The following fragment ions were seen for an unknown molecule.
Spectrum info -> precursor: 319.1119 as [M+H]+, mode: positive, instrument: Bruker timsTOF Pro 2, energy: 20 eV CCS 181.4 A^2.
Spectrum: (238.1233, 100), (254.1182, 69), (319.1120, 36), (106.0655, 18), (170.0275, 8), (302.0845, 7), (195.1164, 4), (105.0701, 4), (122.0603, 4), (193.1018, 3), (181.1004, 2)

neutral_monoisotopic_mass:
318.1038
Elemental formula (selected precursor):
C16H19N2O3S+
Molecular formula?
C16H18N2O3S
Ring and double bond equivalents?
9
What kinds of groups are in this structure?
amide; sulfonamide; benzene ring
Inferred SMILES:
Cc1ccccc1CC(=O)NCc1ccc(S(N)(=O)=O)cc1
